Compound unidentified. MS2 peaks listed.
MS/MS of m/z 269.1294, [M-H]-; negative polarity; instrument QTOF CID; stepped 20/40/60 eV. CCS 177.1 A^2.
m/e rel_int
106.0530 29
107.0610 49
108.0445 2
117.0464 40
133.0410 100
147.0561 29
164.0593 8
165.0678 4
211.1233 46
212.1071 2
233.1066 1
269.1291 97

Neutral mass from [M-H]-: 269.1294 + 1.0073 = 270.1367 Da.
With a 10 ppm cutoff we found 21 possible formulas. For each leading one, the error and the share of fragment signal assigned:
C16H18N2O2 -0.6 ppm, 100%
C11H19ClN6 +2.6 ppm, 84%
C9H18N8S -3.1 ppm, 84%
C13H19FN2O3 -4.8 ppm, 100%
C9H15FN8O +5.1 ppm, 99%
Tied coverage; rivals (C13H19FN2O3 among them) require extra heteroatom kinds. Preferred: C16H18N2O2, -0.6 ppm, RDBE 9.
Reading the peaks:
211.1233 C14H15N2-, loss of C2H2O2
164.0593 C8H8N2O2-, loss of C8H9
147.0561 C8H7N2O-, loss of C8H10O
133.0410 C7H5N2O-, loss of C9H12O
117.0464 C7H5N2-, loss of C9H12O2
107.0610 C6H7N2-, loss of C10H10O2
106.0530 C6H6N2-, loss of C10H11O2
Portions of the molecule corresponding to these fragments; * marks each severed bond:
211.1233 *Nc1ccccc1NCc1ccccc1C
164.0593 *Nc1ccccc1NC(=O)CO
133.0410 *Nc1ccccc1NC(*)=O
117.0464 *CNc1ccccc1N*
These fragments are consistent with 2-hydroxy-N-(2-{[(2-methylphenyl)methyl]amino}phenyl)acetamide, C16H18N2O2 (N(C(=O)CO)c1ccccc1NCc1ccccc1C).
